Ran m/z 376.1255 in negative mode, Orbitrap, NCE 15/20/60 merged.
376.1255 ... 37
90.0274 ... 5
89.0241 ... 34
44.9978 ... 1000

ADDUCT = [M+HCOO]-
FORMULA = C15H25NO3S2
GROUPS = sulfone, alcohol, secondary amine, thiophene
SMILES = CC(C)(C)c1ccc(CNCC2(O)CCS(=O)(=O)CC2)s1
